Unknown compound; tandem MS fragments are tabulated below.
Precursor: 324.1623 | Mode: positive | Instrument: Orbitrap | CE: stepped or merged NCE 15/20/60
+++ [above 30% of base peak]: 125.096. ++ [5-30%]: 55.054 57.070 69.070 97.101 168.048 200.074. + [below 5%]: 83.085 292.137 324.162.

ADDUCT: [M+H]+
FORMULA: C17H25NO3S
SMILES: CCc1c(C)sc(NC(=O)C2C(C)(C)C2(C)C)c1C(=O)OC
